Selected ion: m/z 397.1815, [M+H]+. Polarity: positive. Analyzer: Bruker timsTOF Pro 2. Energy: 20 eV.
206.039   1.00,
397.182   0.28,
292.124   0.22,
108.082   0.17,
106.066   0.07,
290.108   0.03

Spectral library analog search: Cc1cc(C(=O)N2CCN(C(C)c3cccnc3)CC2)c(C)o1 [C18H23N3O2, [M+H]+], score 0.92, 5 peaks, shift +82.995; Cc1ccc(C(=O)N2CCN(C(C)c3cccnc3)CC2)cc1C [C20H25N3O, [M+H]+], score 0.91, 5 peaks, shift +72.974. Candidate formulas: C17H25FN6O2S (-0.4 ppm), C14H29ClF4N4S (+1.2 ppm), C16H26F6O4 (+1.8 ppm), C20H24N6OS (+2.5 ppm); 105 CHNOPSFCl formulas within 10 ppm. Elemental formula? C20H24N6OS. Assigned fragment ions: 292.124 C13H18N5OS+, 206.039 C9H8N3OS+, 108.082 C7H10N+, 106.066 C7H8N+. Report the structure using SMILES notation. Cc1nc(-c2cnn(C)c2)sc1C(=O)N1CCN(C(C)c2cccnc2)CC1.
